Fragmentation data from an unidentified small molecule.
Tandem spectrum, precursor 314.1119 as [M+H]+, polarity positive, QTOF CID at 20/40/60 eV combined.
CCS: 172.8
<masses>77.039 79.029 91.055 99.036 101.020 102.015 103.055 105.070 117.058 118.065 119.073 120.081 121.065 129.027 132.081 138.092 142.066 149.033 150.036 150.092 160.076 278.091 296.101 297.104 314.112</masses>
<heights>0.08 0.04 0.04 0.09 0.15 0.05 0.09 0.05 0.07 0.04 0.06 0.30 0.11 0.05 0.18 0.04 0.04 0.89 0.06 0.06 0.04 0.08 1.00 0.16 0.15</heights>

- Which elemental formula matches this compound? C14H14F3N3O2
- Detected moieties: amide; alcohol; benzene ring; pyrazole; trifluoromethyl
- Proposed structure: O=C(Cn1ccc(C(F)(F)F)n1)Nc1ccc(CCO)cc1
